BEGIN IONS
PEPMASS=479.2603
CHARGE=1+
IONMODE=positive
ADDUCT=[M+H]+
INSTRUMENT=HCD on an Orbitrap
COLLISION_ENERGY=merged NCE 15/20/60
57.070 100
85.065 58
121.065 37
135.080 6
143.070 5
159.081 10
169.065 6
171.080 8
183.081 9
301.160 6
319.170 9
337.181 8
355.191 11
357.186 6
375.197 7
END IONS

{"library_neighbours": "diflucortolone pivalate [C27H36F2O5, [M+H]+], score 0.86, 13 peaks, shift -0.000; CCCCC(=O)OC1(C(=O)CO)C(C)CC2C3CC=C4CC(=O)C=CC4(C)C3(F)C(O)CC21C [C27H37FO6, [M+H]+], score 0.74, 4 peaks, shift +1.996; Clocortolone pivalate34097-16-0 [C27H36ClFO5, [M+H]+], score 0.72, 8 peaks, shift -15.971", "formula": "C27H36F2O5", "precursor_ion": "C27H37F2O5+", "fragments": "375.197 C22H28FO4+, 357.186 C22H26FO3+, 337.181 C19H26FO4+, 319.170 C19H24FO3+, 159.081 C11H11O+, 121.065 C8H9O+, 85.065 C5H9O+, 57.070 C4H9+", "diagnostic_ions": "57.070 = butyl cation", "class": "Steroids and steroid derivatives / Pregnane steroids", "smiles": "CCCCC(=O)OCC(=O)C1C(C)CC2C3CC(F)C4=CC(=O)C=CC4(C)C3(F)C(O)CC21C", "name": "diflucortolone valerate"}
